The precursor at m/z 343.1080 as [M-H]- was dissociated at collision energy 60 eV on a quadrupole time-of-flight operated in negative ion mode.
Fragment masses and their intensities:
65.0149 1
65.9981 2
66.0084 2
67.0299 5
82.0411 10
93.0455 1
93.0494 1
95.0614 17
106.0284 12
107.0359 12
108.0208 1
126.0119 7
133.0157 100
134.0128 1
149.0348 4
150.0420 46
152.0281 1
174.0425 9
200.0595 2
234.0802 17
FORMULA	C16H17ClN6O
GROUPS	aniline nitrogen, benzene ring, piperidine, pyrazole, pyrimidine, aryl chloride
SMILES	O=c1nc(NC2CCN(c3ccc(Cl)cc3)CC2)[nH]c2[nH]ncc12
